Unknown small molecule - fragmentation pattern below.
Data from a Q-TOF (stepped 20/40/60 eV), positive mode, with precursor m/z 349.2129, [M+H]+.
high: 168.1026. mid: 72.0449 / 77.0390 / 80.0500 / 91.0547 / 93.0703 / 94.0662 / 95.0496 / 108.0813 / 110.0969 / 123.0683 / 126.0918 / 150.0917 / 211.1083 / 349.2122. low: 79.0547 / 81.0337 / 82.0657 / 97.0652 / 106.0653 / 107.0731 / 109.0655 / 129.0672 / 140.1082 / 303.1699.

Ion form [M+H]+; neutral M computed as 349.2129 - 1.0073 = 348.2056.
Accurate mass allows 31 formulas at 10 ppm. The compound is C19H28N2O4 (+2.1 ppm, 7 rings plus double bonds).
Peak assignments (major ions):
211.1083 C10H15N2O3+, loss of C9H14O
168.1026 C9H14NO2+, loss of C10H15NO2
123.0683 C7H9NO+, loss of C12H20NO3
108.0813 C7H10N+, loss of C12H19NO4
77.0390 C6H5+, loss of C13H24N2O4
Compound: CCOC1CC(NC(=O)N2CCOC(c3ccc(C)o3)C2)C12CCC2; Formula: C19H28N2O4
